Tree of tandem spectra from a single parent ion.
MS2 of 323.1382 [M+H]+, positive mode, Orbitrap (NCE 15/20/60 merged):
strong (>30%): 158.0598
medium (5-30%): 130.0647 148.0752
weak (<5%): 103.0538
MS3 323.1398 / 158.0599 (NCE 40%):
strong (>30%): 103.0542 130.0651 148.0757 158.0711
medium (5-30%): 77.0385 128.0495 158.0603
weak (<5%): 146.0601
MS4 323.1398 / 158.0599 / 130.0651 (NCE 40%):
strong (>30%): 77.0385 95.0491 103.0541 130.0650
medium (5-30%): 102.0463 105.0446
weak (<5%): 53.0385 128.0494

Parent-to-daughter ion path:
C19H19N2O3+, minus C9H11NO2 gives C10H8NO+, minus CO gives C9H8N+
Question: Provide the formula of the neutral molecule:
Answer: C19H18N2O3
Question: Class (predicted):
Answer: Organic acids and derivatives / Carboxylic acids and derivatives
Question: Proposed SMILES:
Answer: C(c1ccccc1)C(NC(=O)c1ccc2c(ccn2C)c1)C(=O)O
Question: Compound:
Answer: EiM08-36796
